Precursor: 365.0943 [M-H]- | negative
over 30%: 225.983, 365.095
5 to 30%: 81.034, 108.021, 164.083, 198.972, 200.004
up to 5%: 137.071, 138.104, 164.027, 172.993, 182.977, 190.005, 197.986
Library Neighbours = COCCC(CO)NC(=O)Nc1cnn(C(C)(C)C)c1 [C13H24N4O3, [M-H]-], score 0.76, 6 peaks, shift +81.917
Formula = C17H20Cl2N4O
Fragments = 225.983 C10H6Cl2NO-, 200.004 C9H8Cl2N-, 198.972 C9H5Cl2O-, 182.977 C9H5Cl2-, 164.083 C8H10N3O-, 164.027 C9H7ClN-, 138.104 C7H12N3-, 108.021 C4H2N3O-
Groups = urea, benzene ring, pyrazole, aryl chloride
Smiles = CC(C)(C)n1cc(NC(=O)N2CCc3c(Cl)cc(Cl)cc3C2)cn1
Instrument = Bruker timsTOF Pro 2
Collision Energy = stepped 20/40/60 eV
Ccs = 196.4
